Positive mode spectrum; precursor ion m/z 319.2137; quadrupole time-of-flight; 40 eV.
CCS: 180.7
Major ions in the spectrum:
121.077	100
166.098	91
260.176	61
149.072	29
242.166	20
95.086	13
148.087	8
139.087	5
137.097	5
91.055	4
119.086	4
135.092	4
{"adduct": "[M+H]+", "formula": "C17H26N4O2", "smiles": "CN(C)c1ccnc(C(=O)NC(CC(N)=O)C2CCCCC2)c1", "name": "3-cyclohexyl-3-{[4-(dimethylamino)pyridin-2-yl]formamido}propanamide"}
